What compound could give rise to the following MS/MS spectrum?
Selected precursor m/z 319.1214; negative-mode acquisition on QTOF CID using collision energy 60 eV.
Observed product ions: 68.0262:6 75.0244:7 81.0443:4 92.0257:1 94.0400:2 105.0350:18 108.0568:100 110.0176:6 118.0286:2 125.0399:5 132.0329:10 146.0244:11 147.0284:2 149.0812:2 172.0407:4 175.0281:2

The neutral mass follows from [M-H]- as 319.1214 + 1.0073 = 320.1287 Da.
Accurate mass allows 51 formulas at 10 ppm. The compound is C15H17FN4O3 (+0.6 ppm, 9 rings plus double bonds).
Annotated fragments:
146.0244 C8H4NO2-, loss of C7H12FN3O
108.0568 C5H6N3-, loss of C10H10FNO3
105.0350 C7H5O-, loss of C8H11FN4O2
75.0244 C6H3-, loss of C9H13FN4O3
68.0262 C2H2N3-, loss of C13H14FNO3
Candidate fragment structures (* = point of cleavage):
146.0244 *NC(=O)c1ccc(OC)cc1*
108.0568 *CCC(*)c1ncn[nH]1
105.0350 *c1ccc(OC)cc1*
68.0262 *c1ncn[nH]1
Pretty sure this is 2-fluoro-4-methoxy-N-{[(2R,5S)-5-(1H-1,2,4-triazol-5-yl)oxolan-2-yl]methyl}benzamide, C15H17FN4O3, SMILES COc1ccc(C(=O)NCC2CCC(c3ncn[nH]3)O2)c(F)c1.
Isomers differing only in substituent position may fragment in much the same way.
